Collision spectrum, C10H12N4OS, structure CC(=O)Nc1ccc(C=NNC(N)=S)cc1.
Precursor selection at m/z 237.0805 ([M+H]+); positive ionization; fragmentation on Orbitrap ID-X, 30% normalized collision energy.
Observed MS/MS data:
m/z,Int.,assignment
61.011,3.9,
65.038,6.4,
77.017,3.4,CH5N2S+
93.033,5.0,
119.060,24.5,C7H7N2+
120.068,100.0,C7H8N2+
121.076,13.8,C7H9N2+
122.060,7.9,C7H8NO+
134.060,33.6,C8H8NO+
135.068,5.8,C8H9NO+
161.071,95.1,C9H9N2O+
162.079,50.4,C9H10N2O+
163.087,27.2,C9H11N2O+
178.044,7.0,C8H8N3S+
220.055,18.6,C10H10N3OS+
